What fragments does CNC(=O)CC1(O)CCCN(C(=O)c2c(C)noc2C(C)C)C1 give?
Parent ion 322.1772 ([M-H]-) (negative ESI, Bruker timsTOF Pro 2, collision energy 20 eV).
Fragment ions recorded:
    m/z (Th)    intensity          Ion
      72.046           58      C3H6NO-
     109.041           36     C5H5N2O-
     124.076           35     C7H10NO-
     151.052           27    C7H7N2O2-
     178.074           79   C9H10N2O2-
     179.082          848   C9H11N2O2-
     249.125         1000  C13H17N2O3-
     322.179           44  C16H24N3O4-
Ion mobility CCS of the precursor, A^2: 175.3
